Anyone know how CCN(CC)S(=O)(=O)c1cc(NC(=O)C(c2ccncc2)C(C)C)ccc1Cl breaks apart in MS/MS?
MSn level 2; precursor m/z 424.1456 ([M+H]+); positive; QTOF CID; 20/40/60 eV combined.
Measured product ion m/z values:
424.147, int 1.00 C20H27ClN3O3S+
120.045, int 0.69 C7H6NO+
120.081, int 0.17 C8H10N+
288.103, int 0.12
134.097, int 0.08 C9H12N+
72.081, int 0.08 C4H10N+
162.092, int 0.08 C10H12NO+
136.111, int 0.07 C9H14N+
92.050, int 0.04 C6H6N+
93.057, int 0.04 C6H7N+
94.065, int 0.03 C6H8N+
287.095, int 0.02 C16H16ClN2O+
246.055, int 0.02
382.099, int 0.02 C17H21ClN3O3S+
CCS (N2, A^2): 193.8
